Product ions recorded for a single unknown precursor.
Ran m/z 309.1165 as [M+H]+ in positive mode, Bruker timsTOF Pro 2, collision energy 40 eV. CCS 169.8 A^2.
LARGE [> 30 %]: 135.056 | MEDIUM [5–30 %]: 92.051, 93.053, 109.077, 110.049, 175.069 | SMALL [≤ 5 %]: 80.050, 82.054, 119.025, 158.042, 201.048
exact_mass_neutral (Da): 308.1085. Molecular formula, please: C14H14F2N4O2. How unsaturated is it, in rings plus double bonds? 9. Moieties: urea, pyridine. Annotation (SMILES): O=C(NCc1cccnc1)Nc1cccc(OCC(F)F)n1.
